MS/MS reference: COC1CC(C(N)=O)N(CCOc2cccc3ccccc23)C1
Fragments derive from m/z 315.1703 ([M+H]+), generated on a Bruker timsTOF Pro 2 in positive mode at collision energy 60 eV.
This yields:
(68.0509 : 221) "C4H6N+"
(71.0507 : 132) "C4H7O+"
(78.0347 : 123) "C5H4N+"
(80.0503 : 180) "C5H6N+"
(82.0654 : 172) "C5H8N+"
(84.0457 : 117) "C4H6NO+"
(93.0578 : 153) "C6H7N+"
(94.0659 : 772) "C6H8N+"
(96.0816 : 1000) "C6H10N+"
(98.0611 : 101) "C5H8NO+"
(115.0548 : 178) "C9H7+"
(127.0547 : 253) "C10H7+"
(128.0628 : 545) "C10H8+"
(152.0628 : 217) "C12H8+"
(153.0698 : 183) "C12H9+"
(171.0811 : 102) "C12H11O+"
